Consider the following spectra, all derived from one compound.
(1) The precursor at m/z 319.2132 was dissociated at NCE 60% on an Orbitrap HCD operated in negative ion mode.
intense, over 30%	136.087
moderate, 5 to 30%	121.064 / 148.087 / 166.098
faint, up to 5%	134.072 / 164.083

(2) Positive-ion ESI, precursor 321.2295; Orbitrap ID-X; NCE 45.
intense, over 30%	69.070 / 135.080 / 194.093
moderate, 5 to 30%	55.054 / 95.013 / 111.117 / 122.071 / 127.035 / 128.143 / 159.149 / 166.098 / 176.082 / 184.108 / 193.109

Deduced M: 320.2205 from 319.2132 as [M-H]-; 320.2222 from 321.2295 as [M+H]+.
Formula: C17H28N4O2
Fragments: from the [M+H]+ precursor, 194.093 C9H12N3O2+; 135.080 C9H11O+; 128.143 C8H18N+; 122.071 C6H8N3+; 69.070 C5H9+
Smiles: O=C(Cc1nc(C2CCOCC2)n[nH]1)NCCCC1CCCC1
